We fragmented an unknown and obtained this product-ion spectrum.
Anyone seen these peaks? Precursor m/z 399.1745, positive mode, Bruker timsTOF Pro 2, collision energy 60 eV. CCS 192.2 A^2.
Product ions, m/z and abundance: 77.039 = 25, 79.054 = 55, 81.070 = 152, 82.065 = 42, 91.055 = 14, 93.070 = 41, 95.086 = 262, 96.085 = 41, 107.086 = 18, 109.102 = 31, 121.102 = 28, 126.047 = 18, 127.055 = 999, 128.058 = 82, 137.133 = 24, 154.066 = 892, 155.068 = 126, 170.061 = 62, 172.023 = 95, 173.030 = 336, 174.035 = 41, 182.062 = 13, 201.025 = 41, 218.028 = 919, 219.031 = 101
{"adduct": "[M+H]+", "neutral_mass": "398.1664", "precursor_ion": "C22H27N2O3S+", "fragments": "218.028 C11H8NO2S+, 154.066 C11H8N+, 127.055 C10H7+", "formula": "C22H26N2O3S", "rdbe": "11", "groups": "amide; aniline nitrogen; sulfonamide; benzene ring; pyrrolidine", "smiles": "C1(C)(C)CC2CC(C)(CN2C(=O)CN2c3cccc4cccc(c34)S2(=O)=O)C1"}
